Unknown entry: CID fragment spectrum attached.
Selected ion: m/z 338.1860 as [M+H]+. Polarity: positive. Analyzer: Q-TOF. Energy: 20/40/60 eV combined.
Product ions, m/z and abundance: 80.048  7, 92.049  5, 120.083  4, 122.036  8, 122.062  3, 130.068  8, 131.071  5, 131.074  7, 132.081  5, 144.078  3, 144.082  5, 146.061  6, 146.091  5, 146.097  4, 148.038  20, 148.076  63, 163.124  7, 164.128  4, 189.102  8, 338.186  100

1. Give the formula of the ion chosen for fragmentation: C20H24N3O2+
2. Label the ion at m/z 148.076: C9H10NO+
3. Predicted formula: C20H23N3O2
4. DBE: 11
5. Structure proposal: O=C(C1CCOC1c1ccncc1)N1CCC(Cc2ccncc2)C1
